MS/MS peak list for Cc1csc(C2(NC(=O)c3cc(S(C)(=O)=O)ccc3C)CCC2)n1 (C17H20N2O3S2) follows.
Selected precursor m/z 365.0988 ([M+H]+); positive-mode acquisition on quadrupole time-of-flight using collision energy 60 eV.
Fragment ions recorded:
>30% | 137.030
5-30% | 107.050 112.022 150.038 152.053 169.033
<5% | 77.040 80.050 90.047 113.029 118.066 119.073 124.022 136.022 197.028
